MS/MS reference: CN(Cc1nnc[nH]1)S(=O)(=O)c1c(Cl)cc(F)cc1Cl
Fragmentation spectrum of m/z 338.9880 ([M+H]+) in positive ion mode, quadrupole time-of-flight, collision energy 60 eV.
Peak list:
82.0408|0.25
83.0485|1.00
127.9828|0.11
142.9454|0.09
150.9516|0.23
162.9518|0.27
178.9466|0.13
190.9579|0.08
CCS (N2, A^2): 169.0
